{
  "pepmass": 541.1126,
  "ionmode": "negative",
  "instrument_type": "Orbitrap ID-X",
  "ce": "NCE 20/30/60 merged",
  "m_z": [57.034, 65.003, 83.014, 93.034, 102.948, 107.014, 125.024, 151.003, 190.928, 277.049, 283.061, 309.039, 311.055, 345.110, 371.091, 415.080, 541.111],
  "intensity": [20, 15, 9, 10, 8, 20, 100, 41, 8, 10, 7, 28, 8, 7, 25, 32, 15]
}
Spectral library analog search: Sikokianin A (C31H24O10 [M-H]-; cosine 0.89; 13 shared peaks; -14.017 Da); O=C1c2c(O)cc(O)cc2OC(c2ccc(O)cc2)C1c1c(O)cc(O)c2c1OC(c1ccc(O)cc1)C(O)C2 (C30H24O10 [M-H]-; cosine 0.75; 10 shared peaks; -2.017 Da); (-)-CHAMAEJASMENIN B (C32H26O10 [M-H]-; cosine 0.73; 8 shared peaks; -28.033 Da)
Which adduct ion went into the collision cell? [M-H]-
Mass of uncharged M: 542.1213
Top-ranked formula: C30H22O10
State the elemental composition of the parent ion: C30H21O10-
What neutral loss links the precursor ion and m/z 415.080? C6H6O3
So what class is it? Flavonoids / Biflavonoids and polyflavonoids
How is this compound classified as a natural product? Shikimates and Phenylpropanoids / Flavonoids / Flavanones
So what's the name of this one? Chamaejasmine
Proposed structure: Oc1cc(O)cc2c1C(=O)C(C1C(=O)c3c(O)cc(O)cc3OC1c1ccc(O)cc1)C(c1ccc(O)cc1)O2
